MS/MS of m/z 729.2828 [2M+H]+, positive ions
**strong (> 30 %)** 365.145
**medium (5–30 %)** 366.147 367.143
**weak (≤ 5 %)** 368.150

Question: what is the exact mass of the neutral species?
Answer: 364.1369
Question: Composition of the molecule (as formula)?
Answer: C17H21FN4O2S
Question: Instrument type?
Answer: Bruker timsTOF Pro 2
Question: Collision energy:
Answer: 40 eV
Question: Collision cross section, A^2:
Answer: 260.2
